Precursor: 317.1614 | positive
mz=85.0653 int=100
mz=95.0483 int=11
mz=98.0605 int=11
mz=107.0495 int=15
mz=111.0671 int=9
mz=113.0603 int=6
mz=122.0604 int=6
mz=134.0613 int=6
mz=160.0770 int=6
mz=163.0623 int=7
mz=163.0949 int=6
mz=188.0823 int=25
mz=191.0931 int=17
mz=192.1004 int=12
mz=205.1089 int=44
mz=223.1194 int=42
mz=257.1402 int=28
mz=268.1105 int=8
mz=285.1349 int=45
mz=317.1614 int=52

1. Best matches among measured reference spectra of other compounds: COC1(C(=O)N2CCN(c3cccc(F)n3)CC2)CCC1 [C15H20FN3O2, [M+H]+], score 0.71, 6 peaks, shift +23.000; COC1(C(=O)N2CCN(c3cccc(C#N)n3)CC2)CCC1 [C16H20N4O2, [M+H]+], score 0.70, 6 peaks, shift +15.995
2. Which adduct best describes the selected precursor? [M+H]+
3. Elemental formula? C16H20N4O3
4. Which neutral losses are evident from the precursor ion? CH4O (methanol) to 285.1349
5. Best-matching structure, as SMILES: COC1(C(=O)NCc2nc(COc3ccccc3)n[nH]2)CCC1
6. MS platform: Bruker timsTOF Pro 2
7. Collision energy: stepped 20/40/60 eV
8. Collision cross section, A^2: 181.6
